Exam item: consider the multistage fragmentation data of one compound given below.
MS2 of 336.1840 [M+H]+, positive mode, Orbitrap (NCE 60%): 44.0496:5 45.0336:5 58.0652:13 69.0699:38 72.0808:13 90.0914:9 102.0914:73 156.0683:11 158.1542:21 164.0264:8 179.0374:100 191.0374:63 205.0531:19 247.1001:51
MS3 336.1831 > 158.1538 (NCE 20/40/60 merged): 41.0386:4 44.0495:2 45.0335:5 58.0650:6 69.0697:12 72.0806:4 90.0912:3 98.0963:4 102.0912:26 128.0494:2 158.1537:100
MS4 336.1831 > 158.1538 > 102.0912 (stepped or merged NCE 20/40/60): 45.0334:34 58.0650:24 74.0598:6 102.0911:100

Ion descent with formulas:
C18H27ClN3O+ -(C9H7ClN2)-> C9H20NO+ -(C4H8)-> C5H12NO+
Identify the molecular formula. C18H26ClN3O
What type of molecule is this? Organoheterocyclic compounds > Quinolines and derivatives > Aminoquinolines and derivatives
Any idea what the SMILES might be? CCN(CCO)CCCC(C)Nc1ccnc2cc(Cl)ccc12
What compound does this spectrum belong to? Hydroxychloroquine
